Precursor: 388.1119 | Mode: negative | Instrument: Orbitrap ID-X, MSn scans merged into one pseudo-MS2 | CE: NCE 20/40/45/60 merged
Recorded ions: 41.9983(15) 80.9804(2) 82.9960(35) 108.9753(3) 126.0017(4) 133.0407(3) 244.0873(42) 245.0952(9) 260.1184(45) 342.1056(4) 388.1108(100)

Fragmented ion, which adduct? [M-H]-. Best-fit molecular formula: C22H19N3O2S. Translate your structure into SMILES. c1cc(NC(=O)c2cccs2)c(-c2nc3ccccc3[nH]c2=O)cc1C(C)C.
